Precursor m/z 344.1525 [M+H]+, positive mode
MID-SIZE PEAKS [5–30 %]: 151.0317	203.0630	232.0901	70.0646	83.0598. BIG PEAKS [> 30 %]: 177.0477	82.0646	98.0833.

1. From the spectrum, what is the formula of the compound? C17H21N5OS
2. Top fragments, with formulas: 232.0901 C12H14N3S+; 203.0630 C11H11N2S+; 177.0477 C9H9N2S+; 151.0317 C7H7N2S+; 98.0833 C5H10N2+; 83.0598 C4H7N2+; 82.0646 C5H8N+; 70.0646 C4H8N+
3. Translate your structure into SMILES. CC(C)c1noc(CN2CCN(c3nsc4ccccc34)CC2)n1
4. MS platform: Orbitrap ID-X
5. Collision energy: NCE 60%
